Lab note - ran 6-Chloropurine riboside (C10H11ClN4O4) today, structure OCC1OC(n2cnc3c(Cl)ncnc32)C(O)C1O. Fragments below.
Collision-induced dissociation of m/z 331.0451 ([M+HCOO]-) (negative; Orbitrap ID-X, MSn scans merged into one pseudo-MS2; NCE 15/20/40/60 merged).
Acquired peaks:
90.0098 (296), 117.0207 (299, C5HN4-), 152.9970 (999, C5H2ClN4-)
